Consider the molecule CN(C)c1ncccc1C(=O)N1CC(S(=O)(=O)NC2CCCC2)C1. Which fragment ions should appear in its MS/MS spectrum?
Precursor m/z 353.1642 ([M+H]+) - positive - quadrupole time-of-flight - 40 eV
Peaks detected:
30-100%: 149.0715 | 5-30%: 121.0764 | 0-5%: 78.0341, 94.0654, 92.0498, 80.0495
